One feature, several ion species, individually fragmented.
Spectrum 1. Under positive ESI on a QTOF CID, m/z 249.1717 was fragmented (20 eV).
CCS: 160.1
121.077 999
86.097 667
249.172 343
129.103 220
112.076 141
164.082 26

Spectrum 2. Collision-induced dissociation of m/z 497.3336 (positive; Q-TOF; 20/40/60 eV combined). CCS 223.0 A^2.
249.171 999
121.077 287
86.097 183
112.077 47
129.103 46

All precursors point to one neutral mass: 248.1644 from 249.1717 as [M+H]+; 248.1632 from 497.3336 as [2M+H]+.
1. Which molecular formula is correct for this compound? C13H20N4O
2. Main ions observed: from the [2M+H]+ precursor, 249.171 C13H21N4O+, 129.103 C6H13N2O+, 121.077 C7H9N2+, 112.077 C6H10NO+, 86.097 C5H12N+
3. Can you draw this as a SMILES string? CC1CCCN1C(=O)NC1CCc2cn[nH]c2C1
